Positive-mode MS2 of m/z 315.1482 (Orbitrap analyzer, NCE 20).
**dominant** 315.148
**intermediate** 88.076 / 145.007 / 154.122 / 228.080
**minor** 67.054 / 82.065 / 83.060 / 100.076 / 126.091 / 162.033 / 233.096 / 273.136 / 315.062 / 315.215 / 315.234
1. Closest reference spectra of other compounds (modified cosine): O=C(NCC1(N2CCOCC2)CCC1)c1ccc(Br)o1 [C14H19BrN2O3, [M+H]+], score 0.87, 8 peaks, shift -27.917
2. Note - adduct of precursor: [M+H]+
3. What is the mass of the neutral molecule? 314.1413
4. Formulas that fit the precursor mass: C13H22N4O3S (-1.1 ppm), C13H28ClO4P (-1.4 ppm), C12H26O7S (+3.2 ppm); 20 CHNOPSFCl formulas within 5 ppm
5. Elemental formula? C13H22N4O3S
6. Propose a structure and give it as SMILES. Cn1cc(S(=O)(=O)NCC2(N3CCOCC3)CCC2)cn1
